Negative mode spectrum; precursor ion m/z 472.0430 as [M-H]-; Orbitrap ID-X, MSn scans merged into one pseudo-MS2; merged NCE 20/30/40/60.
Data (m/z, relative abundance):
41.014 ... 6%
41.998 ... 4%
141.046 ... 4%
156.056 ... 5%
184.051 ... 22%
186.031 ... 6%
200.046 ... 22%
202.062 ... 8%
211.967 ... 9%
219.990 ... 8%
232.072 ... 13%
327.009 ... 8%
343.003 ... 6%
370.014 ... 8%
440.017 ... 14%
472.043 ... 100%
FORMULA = C20H16Cl2F3N3O3
SMILES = CON=CNC(=O)c1ccc(C2=NOC(c3cc(Cl)cc(Cl)c3)(C(F)(F)F)C2)cc1C
NAME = Fluxametamide
